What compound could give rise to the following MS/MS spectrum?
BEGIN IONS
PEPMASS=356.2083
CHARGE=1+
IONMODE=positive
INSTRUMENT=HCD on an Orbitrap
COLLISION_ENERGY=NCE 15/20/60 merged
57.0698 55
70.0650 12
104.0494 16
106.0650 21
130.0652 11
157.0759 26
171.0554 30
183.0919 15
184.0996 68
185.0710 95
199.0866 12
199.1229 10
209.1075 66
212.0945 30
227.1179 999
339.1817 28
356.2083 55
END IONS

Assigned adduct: [M+H]+. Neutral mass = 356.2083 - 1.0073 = 355.2010 Da.
Q: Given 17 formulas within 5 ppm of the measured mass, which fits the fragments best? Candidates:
C10H27FN9O2P +0.2 ppm, 87%
C11H27ClFN9O -0.3 ppm, 74%
C19H25N5O2 +0.6 ppm, 100%
C16H34FNO2S2 -1.3 ppm, 73%
C11H29N7O4S +2.4 ppm, 74%
Note: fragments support C19H25N5O2 best. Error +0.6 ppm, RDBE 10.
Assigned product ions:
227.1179 C14H15N2O+, loss of C5H11N3O
209.1075 C14H13N2+, loss of C5H13N3O2
184.0996 C12H12N2+, loss of C7H14N3O2
171.0554 C10H7N2O+, loss of C9H19N3O
57.0698 C4H9+, loss of C15H17N5O2; butyl cation
This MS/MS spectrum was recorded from CC(C)(C)c1nn(-c2ccccc2)cc1C(=O)NC1CCN(C(N)=O)C1, which has the formula C19H25N5O2.
